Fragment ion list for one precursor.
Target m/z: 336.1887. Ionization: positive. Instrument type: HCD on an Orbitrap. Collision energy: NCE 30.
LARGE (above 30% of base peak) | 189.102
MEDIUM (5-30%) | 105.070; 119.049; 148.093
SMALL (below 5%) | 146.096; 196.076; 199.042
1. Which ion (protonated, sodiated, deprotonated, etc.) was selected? [M+H]+
2. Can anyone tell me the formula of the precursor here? C18H24F2N3O+
3. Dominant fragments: 189.102 C11H13N2O+, 148.093 C7H12F2N+, 146.096 C10H12N+, 105.070 C8H9+
4. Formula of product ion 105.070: C8H9+
5. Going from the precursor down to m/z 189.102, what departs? C7H11F2N
6. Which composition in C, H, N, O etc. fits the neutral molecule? C18H23F2N3O
7. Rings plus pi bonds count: 8
8. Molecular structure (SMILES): c12ccccc1CC(CNC(=O)N1CCC3(CC1)CC3(F)F)NC2
